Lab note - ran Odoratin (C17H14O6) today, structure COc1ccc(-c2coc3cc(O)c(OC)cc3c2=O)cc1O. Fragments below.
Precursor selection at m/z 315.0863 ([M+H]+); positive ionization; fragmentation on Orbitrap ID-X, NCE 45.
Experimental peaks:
* [134.0362, 5] "C8H6O2+"
* [166.0261, 9]
* [167.0339, 22]
* [184.0368, 13]
* [212.0472, 4]
* [216.0786, 4]
* [227.0705, 6] "C14H11O3+"
* [229.0499, 6]
* [240.0419, 8] "C14H8O4+"
* [243.0654, 14] "C14H11O4+"
* [244.0733, 16]
* [255.0654, 18] "C15H11O4+"
* [259.0966, 8]
* [268.0370, 7] "C15H8O5+"
* [271.0607, 5] "C15H11O5+"
* [272.0685, 9] "C15H12O5+"
* [283.0606, 17] "C16H11O5+"
* [299.0557, 19] "C16H11O6+"
* [300.0634, 100] "C16H12O6+"
* [315.0869, 34] "C17H15O6+"
